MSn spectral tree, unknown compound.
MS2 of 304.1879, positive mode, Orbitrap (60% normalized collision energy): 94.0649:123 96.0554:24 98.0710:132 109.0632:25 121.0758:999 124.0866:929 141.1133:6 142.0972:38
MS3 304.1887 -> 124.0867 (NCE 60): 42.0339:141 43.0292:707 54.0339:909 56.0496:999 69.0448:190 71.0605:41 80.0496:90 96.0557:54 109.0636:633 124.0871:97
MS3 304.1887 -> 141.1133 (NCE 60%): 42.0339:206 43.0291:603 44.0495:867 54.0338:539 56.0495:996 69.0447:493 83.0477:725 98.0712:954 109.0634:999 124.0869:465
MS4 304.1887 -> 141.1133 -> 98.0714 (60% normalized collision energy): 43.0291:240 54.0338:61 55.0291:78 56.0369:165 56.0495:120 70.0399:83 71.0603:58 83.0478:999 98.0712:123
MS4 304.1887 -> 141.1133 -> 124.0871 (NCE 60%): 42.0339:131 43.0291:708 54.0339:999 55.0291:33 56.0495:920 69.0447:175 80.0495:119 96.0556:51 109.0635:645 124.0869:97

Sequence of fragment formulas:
C14H22N7O+ -(C8H12N4O)-> C6H10N3+
C14H22N7O+ -(C8H9N3O)-> C6H13N4+ -(C2H5N)-> C4H8N3+
C14H22N7O+ -(C8H9N3O)-> C6H13N4+ -(H3N)-> C6H10N3+
Q: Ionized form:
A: [M+H]+
Q: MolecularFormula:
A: C14H21N7O
Q: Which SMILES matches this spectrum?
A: CCc1nc(C(C)NC(=O)NC2CCCc3cn[nH]c32)n[nH]1
